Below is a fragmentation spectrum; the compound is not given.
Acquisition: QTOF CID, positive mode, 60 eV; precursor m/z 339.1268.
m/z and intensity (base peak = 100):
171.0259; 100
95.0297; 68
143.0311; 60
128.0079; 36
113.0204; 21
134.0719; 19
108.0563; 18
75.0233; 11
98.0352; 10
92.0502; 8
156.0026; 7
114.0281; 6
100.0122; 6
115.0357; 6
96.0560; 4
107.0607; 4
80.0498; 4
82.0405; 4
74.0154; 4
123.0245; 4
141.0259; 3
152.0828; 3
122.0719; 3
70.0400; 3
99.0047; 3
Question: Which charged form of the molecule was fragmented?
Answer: [M+H]+
Question: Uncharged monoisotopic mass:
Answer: 338.1190
Question: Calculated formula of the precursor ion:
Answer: C15H17F2N4O3+
Question: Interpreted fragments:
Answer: 171.0259 C8H5F2O2+, 143.0311 C7H5F2O+, 95.0297 C6H4F+
Question: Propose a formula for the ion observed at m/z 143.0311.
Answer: C7H5F2O+
Question: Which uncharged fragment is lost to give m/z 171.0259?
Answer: C7H12N4O
Question: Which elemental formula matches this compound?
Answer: C15H16F2N4O3
Question: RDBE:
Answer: 9
Question: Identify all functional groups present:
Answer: amide, methoxy, benzene ring, aryl fluoride
Question: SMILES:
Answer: COc1ccc(F)c(C(=O)NCC2CCC(c3ncn[nH]3)O2)c1F
